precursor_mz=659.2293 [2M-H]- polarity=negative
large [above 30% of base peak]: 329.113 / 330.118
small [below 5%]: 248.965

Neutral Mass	330.1191
Formula	C15H17F3N2O3
Instrument	Bruker timsTOF Pro 2
Collision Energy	20 eV
Ccs	228.6
